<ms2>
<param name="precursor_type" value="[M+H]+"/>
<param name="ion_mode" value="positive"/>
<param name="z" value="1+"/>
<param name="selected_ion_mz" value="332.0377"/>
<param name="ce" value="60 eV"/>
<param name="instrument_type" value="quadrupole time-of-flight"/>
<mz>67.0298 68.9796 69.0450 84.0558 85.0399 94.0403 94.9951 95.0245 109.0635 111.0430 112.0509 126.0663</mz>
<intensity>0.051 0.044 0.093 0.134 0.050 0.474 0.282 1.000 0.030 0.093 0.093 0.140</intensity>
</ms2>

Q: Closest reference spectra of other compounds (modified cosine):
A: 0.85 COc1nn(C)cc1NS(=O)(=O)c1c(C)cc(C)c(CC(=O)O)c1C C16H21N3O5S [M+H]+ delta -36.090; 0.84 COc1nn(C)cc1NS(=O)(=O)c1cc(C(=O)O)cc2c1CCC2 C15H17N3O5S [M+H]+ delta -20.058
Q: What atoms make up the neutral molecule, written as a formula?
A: C11H13N3O5S2
Q: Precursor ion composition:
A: C11H14N3O5S2+
Q: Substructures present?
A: carboxylic acid; methoxy; sulfonamide; thiophene; pyrazole
Q: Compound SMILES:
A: COc1nn(C)cc1NS(=O)(=O)c1cc(C)c(C(=O)O)s1
